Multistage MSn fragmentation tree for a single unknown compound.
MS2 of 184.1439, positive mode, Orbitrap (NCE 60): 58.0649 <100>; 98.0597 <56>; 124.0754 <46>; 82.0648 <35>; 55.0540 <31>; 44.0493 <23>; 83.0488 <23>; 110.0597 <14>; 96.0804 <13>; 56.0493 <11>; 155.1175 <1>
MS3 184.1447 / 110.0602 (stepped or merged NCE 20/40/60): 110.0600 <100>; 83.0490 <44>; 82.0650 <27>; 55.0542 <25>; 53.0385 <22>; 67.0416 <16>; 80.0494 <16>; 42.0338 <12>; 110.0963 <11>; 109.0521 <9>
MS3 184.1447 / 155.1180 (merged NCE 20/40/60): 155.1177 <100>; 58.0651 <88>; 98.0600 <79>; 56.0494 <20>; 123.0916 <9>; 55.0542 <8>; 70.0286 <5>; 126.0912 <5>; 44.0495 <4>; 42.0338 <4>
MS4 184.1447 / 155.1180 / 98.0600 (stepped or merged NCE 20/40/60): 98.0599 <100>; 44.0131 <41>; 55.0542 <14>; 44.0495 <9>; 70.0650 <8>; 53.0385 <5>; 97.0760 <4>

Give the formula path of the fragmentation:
C9H18N3O+, minus C3H10N2 gives C6H8NO+
C9H18N3O+, minus CH3N gives C8H15N2O+, minus C3H7N gives C5H8NO+
By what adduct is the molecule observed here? [M+H]+
Formula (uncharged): C9H17N3O
Compound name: 1-methyl-1,4,9-triazaspiro[5.5]undecan-5-one
Output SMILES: CN1CCNC(=O)C12CCNCC2
